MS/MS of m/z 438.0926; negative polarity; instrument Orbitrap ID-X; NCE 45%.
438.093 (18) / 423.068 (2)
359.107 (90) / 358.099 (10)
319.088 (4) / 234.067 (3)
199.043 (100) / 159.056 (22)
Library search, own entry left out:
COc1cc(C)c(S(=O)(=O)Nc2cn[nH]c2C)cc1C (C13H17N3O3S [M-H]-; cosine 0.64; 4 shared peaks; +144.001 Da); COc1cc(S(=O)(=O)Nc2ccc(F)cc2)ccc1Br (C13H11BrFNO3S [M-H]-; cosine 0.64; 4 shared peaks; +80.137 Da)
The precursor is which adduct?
[M-H]-
neutral_monoisotopic_mass:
439.1002
Identify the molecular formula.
C22H18FN3O4S
Formula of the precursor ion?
C22H17FN3O4S-
Assign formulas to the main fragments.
159.056 C9H7N2O-
Key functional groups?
methoxy, aniline nitrogen, sulfonamide, benzene ring, pyrimidine, aryl fluoride
Can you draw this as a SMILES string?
COc1ccc(S(=O)(=O)Nc2ccc(-n3c(C)nc4ccccc4c3=O)cc2)cc1F
